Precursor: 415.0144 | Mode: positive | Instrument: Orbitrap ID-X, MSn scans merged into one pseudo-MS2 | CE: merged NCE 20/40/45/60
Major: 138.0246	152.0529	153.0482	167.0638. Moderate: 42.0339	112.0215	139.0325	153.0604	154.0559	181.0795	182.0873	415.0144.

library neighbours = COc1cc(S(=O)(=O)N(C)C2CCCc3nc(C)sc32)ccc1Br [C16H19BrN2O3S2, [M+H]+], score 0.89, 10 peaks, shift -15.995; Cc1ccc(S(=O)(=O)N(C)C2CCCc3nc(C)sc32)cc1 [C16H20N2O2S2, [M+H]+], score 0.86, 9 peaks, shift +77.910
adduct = [M+H]+
formula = C16H19BrN2O2S2
fragments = 167.0638 C8H11N2S+; 153.0482 C7H9N2S+; 152.0529 C8H10NS+
smiles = Cc1ccc(Br)c(S(=O)(=O)N(C)C2CCCc3nc(C)sc32)c1
